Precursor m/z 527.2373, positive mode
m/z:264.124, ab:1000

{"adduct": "[2M+H]+", "neutral_mass": "263.1158", "formula": "C14H17NO4", "instrument": "Bruker timsTOF Pro 2", "collision_energy": "20 eV", "ccs": "229.1"}
